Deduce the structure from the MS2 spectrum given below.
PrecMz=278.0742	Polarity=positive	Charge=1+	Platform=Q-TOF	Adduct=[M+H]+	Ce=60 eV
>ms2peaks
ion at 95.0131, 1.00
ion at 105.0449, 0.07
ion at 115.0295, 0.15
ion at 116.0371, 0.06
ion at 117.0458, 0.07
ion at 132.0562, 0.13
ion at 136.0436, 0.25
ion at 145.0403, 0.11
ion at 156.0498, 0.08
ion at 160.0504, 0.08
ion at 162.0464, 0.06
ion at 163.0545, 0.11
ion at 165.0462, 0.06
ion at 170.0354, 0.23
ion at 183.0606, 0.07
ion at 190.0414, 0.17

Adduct [M+H]+ -> M = 278.0742 - 1.0073 = 277.0669 Da
Formula: C13H9F2N3O2, +2.3 ppm, RDBE 10 (one of 32 candidates at 10 ppm).
Formulas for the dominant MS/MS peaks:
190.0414 C9H5FN3O+, loss of C4H5FO
170.0354 C9H4N3O+, loss of C4H6F2O
162.0464 C8H5FN3+, loss of C5H5FO2
160.0504 C8H6N3O+, loss of C5H4F2O
132.0562 C7H6N3+, loss of C6H4F2O2
116.0371 C7H4N2+, loss of C6H6F2NO2
115.0295 C7H3N2+, loss of C6H7F2NO2
95.0131 C5H3O2+, loss of C8H7F2N3
Fragments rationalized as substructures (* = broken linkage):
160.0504 *C(=O)Nc1ccc2[nH]c(*)nc2c1
132.0562 *Nc1ccc2[nH]c(*)nc2c1
116.0371 *c1ccc2[nH]c(*)nc2c1
115.0295 *c1ccc2[nH]c(*)nc2c1
Structure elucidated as O=C(Nc1ccc2[nH]c(C(F)F)nc2c1)c1ccco1; its formula is C13H9F2N3O2.
